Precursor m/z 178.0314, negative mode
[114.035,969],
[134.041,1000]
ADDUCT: [M-H]-
NEUTRAL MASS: 179.0383
CANDIDATE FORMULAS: C9H6FNO2 (+2.3 ppm), C6H7F2NO3 (-4.0 ppm)
FORMULA: C9H6FNO2
FRAGMENTS: 134.041 C8H5FN-; 114.035 C8H4N-
NEUTRAL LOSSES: CO2 (carbon dioxide) to 134.041
SMILES: O=C(O)c1c[nH]c2cccc(F)c12
NAME: 4-FLUORO-1H-INDOLE-3-CARBOXYLIC ACID
INSTRUMENT: Orbitrap ID-X
COLLISION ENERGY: NCE 60
